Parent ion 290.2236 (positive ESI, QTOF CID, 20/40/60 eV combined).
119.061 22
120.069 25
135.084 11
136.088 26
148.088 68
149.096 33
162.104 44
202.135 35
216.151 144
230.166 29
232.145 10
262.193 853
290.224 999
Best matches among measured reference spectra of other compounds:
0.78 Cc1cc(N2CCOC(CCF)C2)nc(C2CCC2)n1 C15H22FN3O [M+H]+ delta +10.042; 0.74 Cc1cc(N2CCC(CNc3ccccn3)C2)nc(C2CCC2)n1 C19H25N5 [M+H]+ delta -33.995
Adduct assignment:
[M+H]+
Monoisotopic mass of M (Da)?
289.2154
Which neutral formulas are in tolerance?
C14H28FN3O2 (-0.8 ppm), C15H32NO2P (-2.6 ppm), C17H27N3O (+3.2 ppm), C16H32ClNO (-3.2 ppm), C10H24FN9 (+8.5 ppm); 6 CHNOPSFCl formulas within 10 ppm
Formula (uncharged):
C17H27N3O
Neutral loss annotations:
C2H4 (ethylene) to 262.193
Proposed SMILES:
CCC1(CO)CCCN(c2cc(C)nc(C3CCC3)n2)C1
